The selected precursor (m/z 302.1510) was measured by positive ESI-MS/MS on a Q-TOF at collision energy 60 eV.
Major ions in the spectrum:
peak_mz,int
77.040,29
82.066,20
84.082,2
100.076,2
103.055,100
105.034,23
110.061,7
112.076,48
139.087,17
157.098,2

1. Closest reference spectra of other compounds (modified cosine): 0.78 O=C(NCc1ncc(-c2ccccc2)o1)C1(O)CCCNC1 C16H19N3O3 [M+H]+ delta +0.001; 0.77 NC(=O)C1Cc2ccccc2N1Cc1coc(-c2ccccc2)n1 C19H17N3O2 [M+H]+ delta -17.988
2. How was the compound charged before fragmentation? [M+H]+
3. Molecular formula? C16H19N3O3
4. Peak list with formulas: 112.076 C6H10NO+, 82.066 C5H8N+, 77.040 C6H5+
5. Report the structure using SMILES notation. NC(=O)C1(O)CCCN(Cc2ncc(-c3ccccc3)o2)C1
